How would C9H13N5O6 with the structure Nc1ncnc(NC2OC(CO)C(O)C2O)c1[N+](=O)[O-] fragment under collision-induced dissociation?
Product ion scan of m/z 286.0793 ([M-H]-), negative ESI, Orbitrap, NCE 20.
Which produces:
68.0249 0.09, 80.0250 0.12 [C3H2N3-], 92.0250 0.25 [C4H2N3-], 96.0199 0.07 [C3H2N3O-], 107.0359 0.55 [C4H3N4-], 123.0309 0.14 [C4H3N4O-], 134.0468 0.43 [C5H4N5-], 138.0417 1.00 [C4H4N5O-], 150.0417 0.41 [C5H4N5O-], 154.0366 0.48 [C4H4N5O2-], 196.0468 0.41 [C6H6N5O3-], 286.0784 0.09 [C9H12N5O6-]
